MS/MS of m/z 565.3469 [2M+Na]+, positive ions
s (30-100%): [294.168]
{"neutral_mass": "271.1784", "formula": "C14H25NO4", "instrument": "Bruker timsTOF Pro 2", "collision_energy": "20 eV", "ccs": "245.2"}
